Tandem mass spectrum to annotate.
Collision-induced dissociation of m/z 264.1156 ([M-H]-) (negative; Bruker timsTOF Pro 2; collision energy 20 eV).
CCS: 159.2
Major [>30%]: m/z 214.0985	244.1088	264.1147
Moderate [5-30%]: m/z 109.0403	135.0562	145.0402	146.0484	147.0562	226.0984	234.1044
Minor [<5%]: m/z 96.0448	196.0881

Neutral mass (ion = [M-H]-): 264.1156 + 1.0073 = 265.1229 Da.
Of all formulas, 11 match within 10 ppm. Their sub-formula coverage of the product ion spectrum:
C13H16FN3O2 +0.8 ppm, 94%
C8H17ClFN7 +4.1 ppm, 59%
C16H15N3O +5.1 ppm, 72%
C13H19N3OS -7.6 ppm, 67%
Result: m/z 244.1088 explained (C13H14N3O2-, C13H16FN3O2); not explained (C16H15N3O).
C13H16FN3O2 accounts for the largest share of fragment intensity and is selected (+0.8 ppm, RDBE 7).
Taking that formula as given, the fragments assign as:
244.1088 C13H14N3O2-, loss of hydrogen fluoride (FH)
234.1044 C12H13FN3O-, loss of formaldehyde (CH2O)
226.0984 C13H12N3O-, loss of FH3O
214.0985 C12H12N3O-, loss of CH3FO
196.0881 C12H10N3-, loss of CH5FO2
147.0562 C8H7N2O-, loss of C5H8FNO
146.0484 C8H6N2O-, loss of C5H9FNO
145.0402 C8H5N2O-, loss of C5H10FNO
135.0562 C7H7N2O-, loss of C6H8FNO
Fragment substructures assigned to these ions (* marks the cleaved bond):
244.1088 *C1CC(CO)N(Cc2ccc(-c3ccn[nH]3)o2)C1
234.1044 *C1CC(F)CN1Cc1ccc(-c2ccn[nH]2)o1
226.0984 *CC1CC(*)CN1Cc1ccc(-c2ccn[nH]2)o1
214.0985 *C1CC(*)N(Cc2ccc(-c3ccn[nH]3)o2)C1
Spectrum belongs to [(2S,4S)-4-fluoro-1-{[5-(1H-pyrazol-5-yl)furan-2-yl]methyl}pyrrolidin-2-yl]methanol (C13H16FN3O2); structure given as OCC1CC(F)CN1Cc1ccc(-c2ccn[nH]2)o1.
Without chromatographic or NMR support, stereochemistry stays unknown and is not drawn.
